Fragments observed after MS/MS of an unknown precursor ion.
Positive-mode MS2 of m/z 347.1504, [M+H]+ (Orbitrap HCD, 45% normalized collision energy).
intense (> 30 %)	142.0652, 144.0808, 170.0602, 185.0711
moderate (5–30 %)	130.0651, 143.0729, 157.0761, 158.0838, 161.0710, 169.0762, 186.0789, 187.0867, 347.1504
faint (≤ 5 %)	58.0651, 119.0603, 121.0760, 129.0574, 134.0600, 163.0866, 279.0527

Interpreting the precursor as [M+H]+ gives M = 347.1504 - 1.0073, i.e. 346.1431 Da.
Formula: C20H18N4O2, +0.4 ppm, RDBE 14 (one of 38 candidates at 5 ppm).
Formulas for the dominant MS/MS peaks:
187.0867 C11H11N2O+, loss of C9H8N2O
185.0711 C11H9N2O+, loss of C9H10N2O
170.0602 C11H8NO+, loss of C9H11N3O
157.0761 C10H9N2+, loss of C10H10N2O2
144.0808 C10H10N+, loss of C10H9N3O2
143.0729 C10H9N+, loss of C10H10N3O2
142.0652 C10H8N+, loss of C10H11N3O2
Structural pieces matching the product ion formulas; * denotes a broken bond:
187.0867 *NC(=O)c1cc2ccccc2nc1C
185.0711 *NC(=O)c1cc2ccccc2nc1C
170.0602 *C(=O)c1cc2ccccc2nc1C
144.0808 *c1cc2ccccc2nc1C
This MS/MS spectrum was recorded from CC(=O)Nc1ccc(C=NNC(=O)c2cc3ccccc3nc2C)cc1, which has the formula C20H18N4O2.
